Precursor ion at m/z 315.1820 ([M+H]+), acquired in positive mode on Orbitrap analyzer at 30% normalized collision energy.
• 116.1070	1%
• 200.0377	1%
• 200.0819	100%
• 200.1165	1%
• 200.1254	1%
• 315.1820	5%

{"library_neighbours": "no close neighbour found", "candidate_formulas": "C17H22N4O2 (+1.4 ppm), C12H25F3N4S (-1.5 ppm), C14H26ClF3N2 (+3.4 ppm); 14 CHNOPSFCl formulas within 5 ppm", "formula": "C17H22N4O2", "rdbe": "9", "groups": "alcohol, urea, benzene ring, piperidine, imidazole", "smiles": "Cn1ccnc1-c1cccc(NC(=O)N2CCCC(CO)C2)c1"}
